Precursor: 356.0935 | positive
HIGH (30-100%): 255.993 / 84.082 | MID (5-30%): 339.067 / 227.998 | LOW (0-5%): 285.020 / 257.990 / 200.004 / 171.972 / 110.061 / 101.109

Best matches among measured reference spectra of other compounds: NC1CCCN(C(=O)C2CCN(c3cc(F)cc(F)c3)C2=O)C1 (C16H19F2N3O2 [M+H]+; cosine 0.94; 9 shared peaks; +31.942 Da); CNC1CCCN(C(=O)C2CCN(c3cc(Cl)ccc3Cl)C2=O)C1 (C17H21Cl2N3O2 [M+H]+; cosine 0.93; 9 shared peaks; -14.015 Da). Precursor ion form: [M+H]+. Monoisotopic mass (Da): 355.0854. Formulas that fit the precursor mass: C13H22ClNO6S (+1.7 ppm), C11H15F6NO5 (+2.2 ppm), C16H19Cl2N3O2 (+2.2 ppm); 111 CHNOPSFCl formulas within 10 ppm. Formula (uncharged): C16H19Cl2N3O2. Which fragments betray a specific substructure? 84.082 = tetrahydropyridinium (piperidine type). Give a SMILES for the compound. O=C(C1CCN(c2cc(Cl)ccc2Cl)C1=O)N1CCCC(N)C1. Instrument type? Bruker timsTOF Pro 2. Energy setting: 40 eV. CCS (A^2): 182.2.
